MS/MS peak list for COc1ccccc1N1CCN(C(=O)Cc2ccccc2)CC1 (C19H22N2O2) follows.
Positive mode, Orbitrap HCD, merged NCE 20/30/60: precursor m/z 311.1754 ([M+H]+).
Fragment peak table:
+++ (over 30%)	311.1762	193.1338	188.1073	150.0914	91.0541
++ (5 to 30%)	268.1341	121.0522	120.0444	118.0651	117.0698
+ (up to 5%)	191.1183	162.0915	136.0757	135.0678	119.0729	70.0650
